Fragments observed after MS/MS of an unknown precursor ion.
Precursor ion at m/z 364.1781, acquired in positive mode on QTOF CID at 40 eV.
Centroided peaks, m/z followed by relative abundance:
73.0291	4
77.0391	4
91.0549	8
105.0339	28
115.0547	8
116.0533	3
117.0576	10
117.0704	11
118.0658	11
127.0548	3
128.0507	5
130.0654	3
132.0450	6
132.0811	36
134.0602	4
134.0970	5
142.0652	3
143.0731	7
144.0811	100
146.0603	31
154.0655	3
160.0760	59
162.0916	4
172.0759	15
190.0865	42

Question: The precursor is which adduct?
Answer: [M+H]+
Question: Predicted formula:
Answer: C20H21N5O2
Question: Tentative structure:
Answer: Cc1nc(-c2cccc(NC(=O)c3ccccc3N3CCOCC3)c2)n[nH]1
